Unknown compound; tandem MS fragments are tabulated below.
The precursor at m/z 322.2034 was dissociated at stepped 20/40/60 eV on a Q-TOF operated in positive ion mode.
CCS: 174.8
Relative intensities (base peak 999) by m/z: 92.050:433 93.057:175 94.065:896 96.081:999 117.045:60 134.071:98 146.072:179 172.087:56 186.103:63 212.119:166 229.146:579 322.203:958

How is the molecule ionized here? [M+H]+. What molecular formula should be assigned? C19H23N5. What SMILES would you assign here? Cc1ccnc(NCC2CCCN(Cc3cccnc3)C2)c1C#N.
